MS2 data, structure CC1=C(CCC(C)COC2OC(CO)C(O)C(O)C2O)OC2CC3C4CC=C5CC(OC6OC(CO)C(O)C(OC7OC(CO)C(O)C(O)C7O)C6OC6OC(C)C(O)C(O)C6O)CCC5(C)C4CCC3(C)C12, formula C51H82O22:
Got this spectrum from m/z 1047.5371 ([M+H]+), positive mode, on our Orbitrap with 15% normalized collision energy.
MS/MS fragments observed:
strong (>30%): 415.320
medium (5-30%): 397.310 309.118 129.054 577.373 147.064 271.205 85.028 273.097 253.195 145.049 255.086
